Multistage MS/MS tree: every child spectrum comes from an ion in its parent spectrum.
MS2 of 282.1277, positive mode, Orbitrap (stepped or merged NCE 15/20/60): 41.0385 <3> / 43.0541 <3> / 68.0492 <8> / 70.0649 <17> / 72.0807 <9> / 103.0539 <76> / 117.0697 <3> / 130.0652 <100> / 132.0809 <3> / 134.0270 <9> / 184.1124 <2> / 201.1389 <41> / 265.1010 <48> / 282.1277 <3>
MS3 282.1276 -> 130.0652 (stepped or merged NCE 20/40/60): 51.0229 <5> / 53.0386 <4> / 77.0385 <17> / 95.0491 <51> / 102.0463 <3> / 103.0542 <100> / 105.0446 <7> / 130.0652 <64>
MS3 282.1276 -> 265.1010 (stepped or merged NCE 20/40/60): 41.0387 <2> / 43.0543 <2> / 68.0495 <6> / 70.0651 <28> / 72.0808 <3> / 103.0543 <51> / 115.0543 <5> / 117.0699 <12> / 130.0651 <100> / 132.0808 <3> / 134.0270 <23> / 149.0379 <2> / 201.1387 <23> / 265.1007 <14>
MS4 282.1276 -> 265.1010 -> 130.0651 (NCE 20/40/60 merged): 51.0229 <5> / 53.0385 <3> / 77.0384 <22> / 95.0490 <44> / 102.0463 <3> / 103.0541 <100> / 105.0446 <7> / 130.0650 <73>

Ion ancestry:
C13H20N3O2S+ -(C4H12N2O2S)-> C9H8N+
C13H20N3O2S+ -(H3N)-> C13H17N2O2S+ -(C4H9NO2S)-> C9H8N+
{"adduct": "[M+H]+", "formula": "C13H19N3O2S", "smiles": "NC1c2ccccc2CC1NS(=O)(=O)N1CCCC1"}
